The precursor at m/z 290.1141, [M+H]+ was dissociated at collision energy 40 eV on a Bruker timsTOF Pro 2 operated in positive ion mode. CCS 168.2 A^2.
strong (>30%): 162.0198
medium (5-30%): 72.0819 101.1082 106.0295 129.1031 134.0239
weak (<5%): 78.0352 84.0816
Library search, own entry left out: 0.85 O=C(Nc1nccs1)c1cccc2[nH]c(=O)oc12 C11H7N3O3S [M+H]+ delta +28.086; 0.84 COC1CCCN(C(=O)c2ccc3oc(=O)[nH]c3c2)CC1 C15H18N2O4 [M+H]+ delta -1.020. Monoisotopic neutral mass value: 289.1063. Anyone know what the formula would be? C14H15N3O4. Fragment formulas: 162.0198 C8H4NO3+, 134.0239 C7H4NO2+, 129.1031 C6H13N2O+. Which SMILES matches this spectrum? CCN(C(=O)c1ccc2oc(=O)[nH]c2c1)C1CCNC1=O.
